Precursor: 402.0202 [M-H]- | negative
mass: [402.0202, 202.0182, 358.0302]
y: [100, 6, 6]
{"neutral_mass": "403.0281", "formula": "C19H14ClNO5S", "fragments": "358.0302 C18H13ClNO3S-; 202.0182 C7H8NO4S-", "smiles": "O=C(O)c1cccc(NS(=O)(=O)c2ccc(Oc3ccccc3Cl)cc2)c1", "instrument": "Orbitrap ID-X", "collision_energy": "NCE 20"}
